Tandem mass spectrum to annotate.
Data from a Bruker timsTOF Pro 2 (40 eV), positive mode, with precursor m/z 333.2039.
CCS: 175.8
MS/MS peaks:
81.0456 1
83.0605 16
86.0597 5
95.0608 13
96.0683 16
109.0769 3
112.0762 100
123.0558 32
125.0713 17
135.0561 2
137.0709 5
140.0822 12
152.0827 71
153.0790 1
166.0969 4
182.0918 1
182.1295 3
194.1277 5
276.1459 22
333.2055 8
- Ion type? [M+H]+
- State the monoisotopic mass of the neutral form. 332.1961
- Best-matching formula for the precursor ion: C16H25N6O2+
- Can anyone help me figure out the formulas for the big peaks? 276.1459 C13H18N5O2+, 152.0827 C7H10N3O+, 125.0713 C6H9N2O+, 123.0558 C6H7N2O+, 112.0762 C6H10NO+
- Peak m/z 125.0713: C6H9N2O+
- What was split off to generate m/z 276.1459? C3H7N
- What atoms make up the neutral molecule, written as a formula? C16H24N6O2
- How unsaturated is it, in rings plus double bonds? 8
- Which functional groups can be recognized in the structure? amide; tertiary amine; morpholine; imidazole; pyrazole
- Structure, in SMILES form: O1CCN(C)C(c2ccnn2C)C1CNC(=O)Cn1ccnc1C
